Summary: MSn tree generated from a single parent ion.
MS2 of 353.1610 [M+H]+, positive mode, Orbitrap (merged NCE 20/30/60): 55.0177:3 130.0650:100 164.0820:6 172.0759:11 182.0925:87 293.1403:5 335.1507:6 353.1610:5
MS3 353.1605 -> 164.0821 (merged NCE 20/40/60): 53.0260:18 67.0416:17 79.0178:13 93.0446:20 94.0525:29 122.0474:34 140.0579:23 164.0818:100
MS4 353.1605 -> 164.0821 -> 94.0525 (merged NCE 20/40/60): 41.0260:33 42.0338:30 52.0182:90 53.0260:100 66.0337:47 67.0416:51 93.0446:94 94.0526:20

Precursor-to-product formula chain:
C19H21N4O3+ -(C11H11NO2)-> C8H10N3O+ -(C3H4NO)-> C5H6N2+
{"formula": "C19H20N4O3", "smiles": "CC1Cn2nc(C(=O)O)cc2CN1C(=O)CCc1c[nH]c2ccccc12"}
